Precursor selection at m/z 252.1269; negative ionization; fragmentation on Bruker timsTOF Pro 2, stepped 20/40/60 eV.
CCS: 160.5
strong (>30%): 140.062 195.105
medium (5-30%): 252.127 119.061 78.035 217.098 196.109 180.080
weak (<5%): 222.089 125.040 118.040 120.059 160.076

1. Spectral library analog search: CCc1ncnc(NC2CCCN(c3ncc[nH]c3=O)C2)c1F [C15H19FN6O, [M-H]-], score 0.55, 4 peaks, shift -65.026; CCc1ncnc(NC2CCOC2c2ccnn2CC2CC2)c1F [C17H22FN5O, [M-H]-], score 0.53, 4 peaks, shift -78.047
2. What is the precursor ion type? [M-H]-
3. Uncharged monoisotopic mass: 253.1339
4. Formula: C11H16FN5O
5. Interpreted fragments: 217.098 C10H11N5O-; 195.105 C9H12FN4-; 140.062 C6H7FN3-; 119.061 C7H7N2-; 118.040 C6H4N3-
6. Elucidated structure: CCc1ncnc(N2CC(NC(=O)NC)C2)c1F
